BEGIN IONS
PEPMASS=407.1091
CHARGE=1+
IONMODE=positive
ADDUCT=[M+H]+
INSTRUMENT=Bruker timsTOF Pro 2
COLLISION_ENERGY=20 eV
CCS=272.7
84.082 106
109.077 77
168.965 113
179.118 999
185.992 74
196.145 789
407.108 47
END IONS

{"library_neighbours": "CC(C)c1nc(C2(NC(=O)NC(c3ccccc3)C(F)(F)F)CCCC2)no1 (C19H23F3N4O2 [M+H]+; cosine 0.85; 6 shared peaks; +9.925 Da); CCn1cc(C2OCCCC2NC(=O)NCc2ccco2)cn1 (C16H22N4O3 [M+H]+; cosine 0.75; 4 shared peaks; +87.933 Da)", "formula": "C18H23BrN4O2", "groups": "urea, benzene ring, aryl bromide", "smiles": "c1cc(CNC(=O)NC2(c3noc(C(C)C)n3)CCCC2)ccc1Br"}
